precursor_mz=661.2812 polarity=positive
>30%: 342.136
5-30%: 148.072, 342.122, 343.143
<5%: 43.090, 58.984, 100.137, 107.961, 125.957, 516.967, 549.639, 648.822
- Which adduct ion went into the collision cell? [2M+Na]+
- Proposed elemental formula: C15H21N5OS
- Product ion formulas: 342.136 C15H21N5NaOS+
- What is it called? 1-[5-methyl-1-(propan-2-yl)-1H-1,2,3-triazole-4-carbonyl]-4-(1,3-thiazol-2-yl)piperidine
- What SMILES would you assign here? Cc1c(C(=O)N2CCC(c3nccs3)CC2)nnn1C(C)C
- Which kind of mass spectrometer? Bruker timsTOF Pro 2
- Energy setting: 60 eV
- CCS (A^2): 259.6
